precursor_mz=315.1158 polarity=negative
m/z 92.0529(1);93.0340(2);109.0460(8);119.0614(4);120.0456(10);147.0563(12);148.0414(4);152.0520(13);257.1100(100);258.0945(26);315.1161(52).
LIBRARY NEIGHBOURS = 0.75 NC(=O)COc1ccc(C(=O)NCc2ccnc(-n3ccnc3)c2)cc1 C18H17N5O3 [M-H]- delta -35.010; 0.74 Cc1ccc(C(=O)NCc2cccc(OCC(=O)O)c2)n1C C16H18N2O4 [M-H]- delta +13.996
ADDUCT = [M-H]-
FORMULA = C17H17FN2O3
FRAGMENTS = 258.0945 C15H13FNO2-; 257.1100 C15H14FN2O-; 152.0520 C8H7FNO-
SMILES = Cc1cc(C(=O)NCc2cccc(OCC(N)=O)c2)ccc1F
INSTRUMENT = Bruker timsTOF Pro 2
COLLISION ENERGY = 20/40/60 eV combined
CCS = 174.5
